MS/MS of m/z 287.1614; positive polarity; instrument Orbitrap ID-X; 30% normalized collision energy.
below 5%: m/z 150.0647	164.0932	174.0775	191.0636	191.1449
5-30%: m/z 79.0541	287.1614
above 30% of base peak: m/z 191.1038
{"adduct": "[M+H]+", "candidate_formulas": "C14H18N6O (-0.3 ppm), C10H23FN2O6 (+0.4 ppm), C16H21F3O (-1.1 ppm), C14H26N2S2 (+1.3 ppm), C19H20F2 (+2.9 ppm); 8 CHNOPSFCl formulas within 5 ppm", "formula": "C14H18N6O", "class": "Nucleoside and nucleotide analogues / Cyclopentyl nucleosides", "smiles": "Nc1nc(NC2CC2)c2ncn(C3C=CC(CO)C3)c2n1", "name": "abacavir"}
